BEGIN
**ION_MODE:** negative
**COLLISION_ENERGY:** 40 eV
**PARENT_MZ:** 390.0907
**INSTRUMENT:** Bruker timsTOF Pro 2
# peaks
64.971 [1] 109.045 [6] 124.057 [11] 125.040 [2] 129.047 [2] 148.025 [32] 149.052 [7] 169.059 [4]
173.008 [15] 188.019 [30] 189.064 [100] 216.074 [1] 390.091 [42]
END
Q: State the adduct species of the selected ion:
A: [M-H]-
Q: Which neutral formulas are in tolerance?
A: C18H15F2N3O5 (0.0 ppm), C14H11F6N7 (-0.1 ppm), C16H17F4N3O2S (+0.6 ppm), C17H13N9OS (+4.1 ppm), C24H13N3O3 (+5.8 ppm); 160 CHNOPSFCl formulas within 10 ppm
Q: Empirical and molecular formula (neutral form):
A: C16H17F4N3O2S
Q: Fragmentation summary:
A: 189.064 C8H8F3N2-, 188.019 C7H7FNO2S-, 173.008 C7H6FO2S-, 169.059 C8H7F2N2-, 149.052 C8H6FN2-, 109.045 C7H6F-
Q: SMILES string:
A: Cc1cc(F)cc(S(=O)(=O)NCC2CCc3nc(C(F)(F)F)cn3C2)c1
Q: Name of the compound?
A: 3-fluoro-5-methyl-N-{[2-(trifluoromethyl)-5H,6H,7H,8H-imidazo[1,2-a]pyridin-6-yl]methyl}benzene-1-sulfonamide
